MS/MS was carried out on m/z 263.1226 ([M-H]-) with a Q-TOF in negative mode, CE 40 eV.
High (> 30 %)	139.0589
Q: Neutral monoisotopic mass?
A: 264.1296
Q: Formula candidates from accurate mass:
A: C14H20N2OS (+0.9 ppm), C19H17F (-5.9 ppm), C7H17FN8S (+6.8 ppm); 16 CHNOPSFCl formulas within 10 ppm
Q: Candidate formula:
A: C14H20N2OS
Q: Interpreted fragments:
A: 139.0589 C8H11S-
Q: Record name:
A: 5-tert-butyl-N-(1-cyanobutan-2-yl)thiophene-2-carboxamide
Q: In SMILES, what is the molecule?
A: CCC(CC#N)NC(=O)c1ccc(C(C)(C)C)s1
